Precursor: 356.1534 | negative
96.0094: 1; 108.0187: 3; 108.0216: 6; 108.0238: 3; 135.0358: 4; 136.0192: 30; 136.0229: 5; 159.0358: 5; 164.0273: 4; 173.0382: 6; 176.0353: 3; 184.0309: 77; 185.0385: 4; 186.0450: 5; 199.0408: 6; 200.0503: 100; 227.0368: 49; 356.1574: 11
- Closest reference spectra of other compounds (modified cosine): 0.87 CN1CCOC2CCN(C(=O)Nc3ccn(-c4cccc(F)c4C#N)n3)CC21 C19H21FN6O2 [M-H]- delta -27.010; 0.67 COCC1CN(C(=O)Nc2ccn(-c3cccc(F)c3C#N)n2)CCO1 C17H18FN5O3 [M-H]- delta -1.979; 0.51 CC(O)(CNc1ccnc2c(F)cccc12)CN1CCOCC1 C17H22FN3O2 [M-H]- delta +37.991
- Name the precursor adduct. [M-H]-
- Formula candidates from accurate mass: C15H21F2N5O3 (-1.6 ppm), C18H20FN5O2 (+1.6 ppm), C16H25FN3O3P (-3.0 ppm), C13H27NO10 (-7.9 ppm); 53 CHNOPSFCl formulas within 10 ppm
- Give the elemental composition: C18H20FN5O2
- Give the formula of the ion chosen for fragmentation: C18H19FN5O2-
- Best-matching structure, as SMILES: N#Cc1c(F)cccc1-n1ccc(NC(=O)N2CCC(CCO)CC2)n1
- Which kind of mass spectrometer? Bruker timsTOF Pro 2
- CE: 40 eV
- CCS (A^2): 195.5
